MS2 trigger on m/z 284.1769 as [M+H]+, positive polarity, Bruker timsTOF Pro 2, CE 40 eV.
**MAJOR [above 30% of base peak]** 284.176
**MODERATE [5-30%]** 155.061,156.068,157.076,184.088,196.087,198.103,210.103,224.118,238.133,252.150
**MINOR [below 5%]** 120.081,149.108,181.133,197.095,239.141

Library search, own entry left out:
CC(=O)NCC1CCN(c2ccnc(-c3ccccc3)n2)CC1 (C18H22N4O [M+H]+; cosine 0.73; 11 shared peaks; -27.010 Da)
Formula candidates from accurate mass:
C14H22FN3O2 (+0.1 ppm), C17H21N3O (+4.1 ppm), C13H27ClFNO2 (-6.4 ppm); 14 CHNOPSFCl formulas within 10 ppm
From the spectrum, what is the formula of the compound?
C17H21N3O
Peak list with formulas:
252.150 C16H18N3+, 238.133 C15H16N3+, 198.103 C12H12N3+, 184.088 C11H10N3+, 156.068 C10H8N2+
Losses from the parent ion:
CH4O (methanol) to 252.150
Molecular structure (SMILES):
C1CC(COC)CCN1c1ccnc(-c2ccccc2)n1
Molecule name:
4-[4-(methoxymethyl)piperidin-1-yl]-2-phenylpyrimidine
